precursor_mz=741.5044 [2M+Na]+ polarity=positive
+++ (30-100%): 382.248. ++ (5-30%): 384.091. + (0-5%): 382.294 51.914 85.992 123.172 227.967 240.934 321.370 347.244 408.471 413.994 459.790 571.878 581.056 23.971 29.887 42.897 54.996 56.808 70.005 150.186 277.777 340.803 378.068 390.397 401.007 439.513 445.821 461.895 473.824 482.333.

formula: C21H33N3O2
precursor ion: C42H66N6NaO4+
fragments: 382.248 C21H33N3NaO2+
smiles: CC(C)(C)C1CCN(C(=O)NCc2ccccc2N2CCOCC2)CC1
instrument: Bruker timsTOF Pro 2
collision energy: 40 eV
ccs: 273.6
